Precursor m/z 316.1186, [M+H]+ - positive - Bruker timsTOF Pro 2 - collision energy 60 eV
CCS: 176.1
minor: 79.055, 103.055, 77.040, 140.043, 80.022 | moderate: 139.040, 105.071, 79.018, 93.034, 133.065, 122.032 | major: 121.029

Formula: C17H17NO5
Report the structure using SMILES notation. Cc1oc(CNC(=O)C2COc3ccccc3C2)cc1C(=O)O
